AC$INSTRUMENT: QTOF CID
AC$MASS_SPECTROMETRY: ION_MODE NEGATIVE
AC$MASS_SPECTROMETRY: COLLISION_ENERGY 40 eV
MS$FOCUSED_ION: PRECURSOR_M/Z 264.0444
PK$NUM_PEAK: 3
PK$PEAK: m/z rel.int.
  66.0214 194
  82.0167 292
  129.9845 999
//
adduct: [M-H]-
candidate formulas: C8H15ClF3NOS (+0.7 ppm), C11H11N3O3S (-1.6 ppm), C9H5F2N7O (-2.6 ppm), C19H7NO (-4.1 ppm), C7H14ClF2NO5 (-4.5 ppm); 36 CHNOPSFCl formulas within 10 ppm
formula: C11H11N3O3S
groups: aniline nitrogen; sulfonamide; benzene ring; pyrazole
name: 4-(1H-pyrazole-4-sulfonyl)-3,4-dihydro-2H-1,4-benzoxazine
smiles: c1n[nH]cc1S(=O)(=O)N1CCOc2ccccc21
